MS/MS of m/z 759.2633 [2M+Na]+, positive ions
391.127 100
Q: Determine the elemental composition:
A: C20H20N2O5
Q: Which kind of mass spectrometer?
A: Bruker timsTOF Pro 2
Q: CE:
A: 20 eV
Q: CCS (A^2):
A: 278.2
